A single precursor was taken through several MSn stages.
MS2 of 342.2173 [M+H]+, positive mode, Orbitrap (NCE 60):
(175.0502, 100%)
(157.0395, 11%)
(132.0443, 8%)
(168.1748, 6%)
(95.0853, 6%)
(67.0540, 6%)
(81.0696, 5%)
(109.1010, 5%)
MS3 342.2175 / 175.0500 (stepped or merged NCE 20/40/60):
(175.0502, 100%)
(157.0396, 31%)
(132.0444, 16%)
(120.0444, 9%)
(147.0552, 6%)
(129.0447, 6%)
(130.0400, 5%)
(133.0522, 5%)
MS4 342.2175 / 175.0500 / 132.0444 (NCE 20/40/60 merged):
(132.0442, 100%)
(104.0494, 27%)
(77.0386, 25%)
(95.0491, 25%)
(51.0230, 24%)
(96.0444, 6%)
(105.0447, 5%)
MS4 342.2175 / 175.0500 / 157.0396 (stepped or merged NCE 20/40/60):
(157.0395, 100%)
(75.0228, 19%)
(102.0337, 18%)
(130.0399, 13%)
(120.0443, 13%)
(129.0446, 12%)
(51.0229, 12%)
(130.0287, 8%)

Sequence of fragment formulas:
C20H28N3O2+, minus C11H21N gives C9H7N2O2+, minus CHNO gives C8H6NO+
C20H28N3O2+, minus C11H21N gives C9H7N2O2+, minus H2O gives C9H5N2O+
What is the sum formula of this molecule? C20H27N3O2
Elucidated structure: C1CCCCC12CCCN(C(=O)Nc1cccc3c1CNC3=O)CC2
